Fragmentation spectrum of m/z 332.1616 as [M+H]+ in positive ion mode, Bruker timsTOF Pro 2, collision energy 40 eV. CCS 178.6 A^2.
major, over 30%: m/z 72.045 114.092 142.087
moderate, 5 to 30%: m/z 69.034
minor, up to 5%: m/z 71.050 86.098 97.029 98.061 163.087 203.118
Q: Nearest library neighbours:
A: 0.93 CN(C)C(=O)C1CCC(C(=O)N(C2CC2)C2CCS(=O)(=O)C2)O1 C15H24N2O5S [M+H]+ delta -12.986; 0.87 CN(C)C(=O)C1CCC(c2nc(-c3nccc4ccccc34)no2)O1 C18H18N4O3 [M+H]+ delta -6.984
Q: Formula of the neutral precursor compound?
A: C17H21N3O4
Q: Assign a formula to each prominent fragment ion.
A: 142.087 C7H12NO2+, 114.092 C6H12NO+, 72.045 C3H6NO+
Q: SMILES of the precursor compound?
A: COc1cc(C)cc(-c2noc(C3CCC(C(=O)N(C)C)O3)n2)c1
